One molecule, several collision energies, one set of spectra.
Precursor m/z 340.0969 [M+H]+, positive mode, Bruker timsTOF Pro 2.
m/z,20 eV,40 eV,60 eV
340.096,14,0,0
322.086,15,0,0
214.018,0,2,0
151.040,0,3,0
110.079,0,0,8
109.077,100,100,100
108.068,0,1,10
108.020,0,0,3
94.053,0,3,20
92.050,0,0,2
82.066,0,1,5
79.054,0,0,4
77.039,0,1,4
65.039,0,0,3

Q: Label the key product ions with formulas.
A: 322.086 C14H16N3O4S+; 109.077 C6H9N2+; 108.068 C6H8N2+; 94.053 C5H6N2+
Q: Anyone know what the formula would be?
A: C14H17N3O5S
Q: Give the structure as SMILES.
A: CCc1cc(CNS(=O)(=O)c2ccc(OC)c(C(=O)O)c2)[nH]n1
